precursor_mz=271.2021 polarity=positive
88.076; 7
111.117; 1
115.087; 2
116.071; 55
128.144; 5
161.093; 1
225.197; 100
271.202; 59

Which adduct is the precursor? [M+H]+
Possible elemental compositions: C14H26N2O3 (+1.8 ppm), C12H23FN6 (-7.4 ppm), C7H23FN8O2 (+7.5 ppm); 4 CHNOPSFCl formulas within 10 ppm
Q: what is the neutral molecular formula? C14H26N2O3
What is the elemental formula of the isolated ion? C14H27N2O3+
Groups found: carboxylic acid; amide; tertiary amine
Which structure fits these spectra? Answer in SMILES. CC1CCCC(NC(=O)CN(C)C(C)C(=O)O)C1C
MS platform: Bruker timsTOF Pro 2
Collision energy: 20 eV
CCS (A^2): 171.3
